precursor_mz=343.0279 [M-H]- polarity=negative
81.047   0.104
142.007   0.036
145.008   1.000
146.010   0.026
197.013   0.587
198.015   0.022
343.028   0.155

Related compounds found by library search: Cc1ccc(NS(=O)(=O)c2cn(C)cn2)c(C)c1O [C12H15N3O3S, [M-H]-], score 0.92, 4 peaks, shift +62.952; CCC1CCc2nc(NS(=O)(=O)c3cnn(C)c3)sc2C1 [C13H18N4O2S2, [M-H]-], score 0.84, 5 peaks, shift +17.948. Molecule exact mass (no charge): 344.0346. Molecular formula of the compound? C12H13ClN4O4S. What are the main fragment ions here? 197.013 C8H6ClN2O2-, 145.008 C4H5N2O2S-, 81.047 C4H5N2-. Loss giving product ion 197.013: C4H6N2O2S. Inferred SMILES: Cn1cnc(S(=O)(=O)NCC(=O)Nc2ccc(Cl)cc2O)c1. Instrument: Bruker timsTOF Pro 2. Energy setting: 20 eV. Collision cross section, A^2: 173.3.
